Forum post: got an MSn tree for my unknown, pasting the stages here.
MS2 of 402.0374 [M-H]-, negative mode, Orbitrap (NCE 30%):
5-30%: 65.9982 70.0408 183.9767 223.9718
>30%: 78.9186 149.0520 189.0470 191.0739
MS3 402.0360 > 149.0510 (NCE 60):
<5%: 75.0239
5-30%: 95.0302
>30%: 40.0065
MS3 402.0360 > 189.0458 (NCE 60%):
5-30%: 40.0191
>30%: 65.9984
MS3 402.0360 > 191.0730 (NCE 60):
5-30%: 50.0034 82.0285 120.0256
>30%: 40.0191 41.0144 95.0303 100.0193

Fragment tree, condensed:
C17H14BrFN5O- -(C8H6BrNO)-> C9H8FN4-
{"formula": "C17H15BrFN5O", "smiles": "Cc1ccc(NC(=O)c2nnn(Cc3ccc(F)cc3)c2N)c(Br)c1"}
